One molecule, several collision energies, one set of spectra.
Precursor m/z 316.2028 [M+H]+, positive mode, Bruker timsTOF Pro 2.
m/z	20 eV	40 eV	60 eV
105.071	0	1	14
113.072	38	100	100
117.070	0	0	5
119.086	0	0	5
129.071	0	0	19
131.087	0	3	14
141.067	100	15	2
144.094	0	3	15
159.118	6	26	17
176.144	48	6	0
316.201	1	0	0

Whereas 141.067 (C6H9N2O2+) is the most intense fragment under gentle conditions, 113.072 (C5H9N2O+) prevails under harsh ones.
Which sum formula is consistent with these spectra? C18H25N3O2
Propose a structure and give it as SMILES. Cc1ccc2c(c1)CN(C(=O)CN1CCCNC1=O)C(C)(C)C2
